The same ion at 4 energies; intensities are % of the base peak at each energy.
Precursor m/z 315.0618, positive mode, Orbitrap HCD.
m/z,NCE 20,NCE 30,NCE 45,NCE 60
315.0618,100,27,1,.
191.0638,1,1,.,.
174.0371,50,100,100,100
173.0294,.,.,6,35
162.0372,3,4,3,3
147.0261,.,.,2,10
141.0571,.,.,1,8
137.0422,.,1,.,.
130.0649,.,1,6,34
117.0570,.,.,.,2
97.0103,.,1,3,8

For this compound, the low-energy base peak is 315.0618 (C16H15N2OS2+) and the high-energy base peak is 174.0371 (C10H8NS+).
Precursor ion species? [M+H]+. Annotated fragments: 174.0371 C10H8NS+; 173.0294 C10H7NS+. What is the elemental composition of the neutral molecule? C16H14N2OS2. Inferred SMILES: O=C(Cc1cccs1)NCc1cccnc1-c1ccsc1.
